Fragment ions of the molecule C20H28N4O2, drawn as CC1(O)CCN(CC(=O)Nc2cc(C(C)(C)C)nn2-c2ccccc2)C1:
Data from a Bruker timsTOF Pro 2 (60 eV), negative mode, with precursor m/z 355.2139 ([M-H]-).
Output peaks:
**MAJOR** 164.083 [C8H10N3O-]; 214.134 [C13H16N3-]
**MODERATE** 129.046; 141.048 [C9H5N2-]; 148.089 [C8H10N3-]; 149.060; 154.054; 198.106 [C12H12N3-]; 199.074; 211.120; 225.090; 269.140 [C15H17N4O-]; 325.171 [C18H21N4O2-]; 336.191
**MINOR** 117.046 [C7H5N2-]
CCS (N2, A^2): 199.9
